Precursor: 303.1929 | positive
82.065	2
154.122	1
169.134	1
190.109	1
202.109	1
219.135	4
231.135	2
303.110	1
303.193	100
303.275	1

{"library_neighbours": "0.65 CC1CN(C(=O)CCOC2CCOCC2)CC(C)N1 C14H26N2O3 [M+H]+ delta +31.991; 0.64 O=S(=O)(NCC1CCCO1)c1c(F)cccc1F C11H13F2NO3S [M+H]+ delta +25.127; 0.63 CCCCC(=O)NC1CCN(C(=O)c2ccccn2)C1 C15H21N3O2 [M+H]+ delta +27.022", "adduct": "[M+H]+", "candidate_formulas": "C15H22N6O (+0.4 ppm), C17H25F3O (-0.4 ppm), C10H22F4N6 (+4.7 ppm); 9 CHNOPSFCl formulas within 5 ppm", "formula": "C15H22N6O", "name": "N-{3-methyl-[1,2,4]triazolo[4,3-a]pyrazin-8-yl}-1-(oxan-4-yl)pyrrolidin-3-amine", "smiles": "Cc1nnc2c(NC3CCN(C4CCOCC4)C3)nccn12", "instrument": "Orbitrap ID-X", "collision_energy": "NCE 20"}
